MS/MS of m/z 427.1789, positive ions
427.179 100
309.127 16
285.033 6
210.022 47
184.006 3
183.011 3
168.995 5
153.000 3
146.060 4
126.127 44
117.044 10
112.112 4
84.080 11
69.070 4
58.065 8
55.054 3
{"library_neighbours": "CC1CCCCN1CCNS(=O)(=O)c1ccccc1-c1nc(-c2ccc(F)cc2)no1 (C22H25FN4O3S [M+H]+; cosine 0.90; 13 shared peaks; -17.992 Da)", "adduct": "[M+H]+", "formula": "C22H26N4O3S", "smiles": "CC1CCN(CCNS(=O)(=O)c2ccccc2-c2nc(-c3ccccc3)no2)CC1", "name": "N-[2-(4-METHYLPIPERIDIN-1-YL)ETHYL]-2-(3-PHENYL-1,2,4-OXADIAZOL-5-YL)BENZENE-1-SULFONAMIDE", "instrument": "Orbitrap ID-X", "collision_energy": "NCE 20/45/60 merged"}
